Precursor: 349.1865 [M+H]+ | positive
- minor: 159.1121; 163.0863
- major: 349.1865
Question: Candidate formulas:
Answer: C17H24N4O4 (-1.5 ppm), C19H31Cl2F (+1.5 ppm), C12H24F4N4O3 (+2.2 ppm), C10H21FN10O3 (+2.9 ppm); 21 CHNOPSFCl formulas within 5 ppm
Question: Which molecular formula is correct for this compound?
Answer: C17H24N4O4
Question: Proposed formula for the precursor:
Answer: C17H25N4O4+
Question: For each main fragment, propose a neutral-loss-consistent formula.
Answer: 163.0863 C9H11N2O+; 159.1121 C7H15N2O2+
Question: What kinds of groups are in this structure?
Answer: amide, carbamate, piperazine
Question: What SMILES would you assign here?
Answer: CCOC(=O)N1CCN(C(=O)C2CCc3nn(C)c(=O)cc3C2)CC1
Question: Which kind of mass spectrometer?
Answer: Orbitrap ID-X
Question: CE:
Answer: NCE 20%
